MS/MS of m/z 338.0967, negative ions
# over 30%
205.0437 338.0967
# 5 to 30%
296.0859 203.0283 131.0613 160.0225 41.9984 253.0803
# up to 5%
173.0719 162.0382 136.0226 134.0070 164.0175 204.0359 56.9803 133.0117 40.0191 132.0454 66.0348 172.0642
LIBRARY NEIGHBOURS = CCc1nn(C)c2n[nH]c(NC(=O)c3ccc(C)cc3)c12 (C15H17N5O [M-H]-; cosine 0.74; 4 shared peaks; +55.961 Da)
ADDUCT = [M-H]-
CANDIDATE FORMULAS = C10H18F5N3O2S (0.0 ppm), C18H17N3O2S (-0.5 ppm), C16H19FNO4P (+1.2 ppm), C11H22F4NO2PS (-1.5 ppm), C11H14FN9OS (+4.0 ppm); 36 CHNOPSFCl formulas within 5 ppm
FORMULA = C18H17N3O2S
FRAGMENTS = 296.0859 C16H14N3OS-, 253.0803 C15H13N2S-, 205.0437 C10H9N2OS-, 203.0283 C10H7N2OS-, 160.0225 C9H6NS-, 41.9984 CNO-
SMILES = CC(=O)Nc1cccc(Oc2nc(C)nc3sc4c(c23)CCC4)c1
NAME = N-{3-[(2-methyl-6,7-dihydro-5H-cyclopenta[4,5]thieno[2,3-d]pyrimidin-4-yl)oxy]phenyl}acetamide
INSTRUMENT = Orbitrap ID-X, MSn scans merged into one pseudo-MS2
COLLISION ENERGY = NCE 20/40/45/60 merged
